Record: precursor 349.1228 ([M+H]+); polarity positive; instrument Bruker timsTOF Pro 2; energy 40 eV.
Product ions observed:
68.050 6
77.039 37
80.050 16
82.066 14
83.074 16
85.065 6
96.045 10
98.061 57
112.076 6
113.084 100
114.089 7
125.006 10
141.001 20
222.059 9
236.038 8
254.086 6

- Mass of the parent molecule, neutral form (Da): 348.1144
- Which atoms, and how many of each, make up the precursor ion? C17H21N2O4S+
- Main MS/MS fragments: 113.084 C6H11NO+, 98.061 C5H8NO+, 77.039 C6H5+
- What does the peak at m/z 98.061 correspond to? C5H8NO+
- Interpret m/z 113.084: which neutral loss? C11H10NO3S
- Diagnostic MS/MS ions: 77.039 = phenyl
- What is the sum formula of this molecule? C17H20N2O4S
- DBE: 9
- Anyone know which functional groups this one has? methoxy; sulfonamide; benzene ring; pyridine; pyrrolidine
- Compound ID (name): 3-{[(2S,4R)-1-(benzenesulfonyl)-4-methoxypyrrolidin-2-yl]methoxy}pyridine
- Structure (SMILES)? COC1CC(COc2cccnc2)N(S(=O)(=O)c2ccccc2)C1
